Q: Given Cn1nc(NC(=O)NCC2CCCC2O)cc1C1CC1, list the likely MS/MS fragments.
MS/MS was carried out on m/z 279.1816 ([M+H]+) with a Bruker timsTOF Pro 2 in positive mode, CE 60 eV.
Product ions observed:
79.055:99[C6H7+] 80.050:97[C5H6N+] 81.070:98[C6H9+] 94.065:74[C6H8N+] 96.056:54[C4H6N3+] 97.064:73[C6H9O+] 136.051:100[C6H6N3O+] 164.083:99[C8H10N3O+]
